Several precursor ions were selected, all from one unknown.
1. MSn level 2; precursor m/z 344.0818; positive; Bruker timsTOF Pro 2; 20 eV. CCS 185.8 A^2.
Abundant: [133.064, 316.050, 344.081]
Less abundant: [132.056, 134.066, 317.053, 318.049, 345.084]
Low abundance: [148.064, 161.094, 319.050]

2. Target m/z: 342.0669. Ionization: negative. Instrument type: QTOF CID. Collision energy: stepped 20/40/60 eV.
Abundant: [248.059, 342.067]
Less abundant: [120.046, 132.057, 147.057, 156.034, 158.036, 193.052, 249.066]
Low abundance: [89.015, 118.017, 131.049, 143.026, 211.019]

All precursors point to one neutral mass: 343.0745 from 344.0818 as [M+H]+, 343.0742 from 342.0669 as [M-H]-.
What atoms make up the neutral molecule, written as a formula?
C15H13N5O3S
Assign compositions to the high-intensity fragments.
from the [M-H]- precursor, 211.019 C8H7N2O3S-, 147.057 C8H7N2O-, 132.057 C7H6N3-, 89.015 C5HN2-
Report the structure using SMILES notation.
CCc1noc2ncc(S(=O)(=O)Nc3cccc4[nH]ncc34)cc12
Identity:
3-ethyl-N-(1H-indazol-4-yl)-[1,2]oxazolo[5,4-b]pyridine-5-sulfonamide
